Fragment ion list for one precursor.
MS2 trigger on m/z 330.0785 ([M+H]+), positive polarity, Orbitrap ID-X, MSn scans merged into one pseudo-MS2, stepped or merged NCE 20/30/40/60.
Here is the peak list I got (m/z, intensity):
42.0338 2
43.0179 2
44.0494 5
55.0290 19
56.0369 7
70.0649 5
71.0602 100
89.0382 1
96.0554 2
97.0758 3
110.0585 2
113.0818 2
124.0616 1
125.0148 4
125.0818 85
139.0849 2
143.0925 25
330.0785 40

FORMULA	C12H16ClN5O2S
GROUPS	sulfonamide, benzene ring, aryl chloride
SMILES	N(Cc1nc(N(C)C)n[nH]1)S(=O)(=O)c1ccc(Cl)c(C)c1
NAME	4-chloro-N-{[5-(dimethylamino)-4H-1,2,4-triazol-3-yl]methyl}-3-methylbenzene-1-sulfonamide
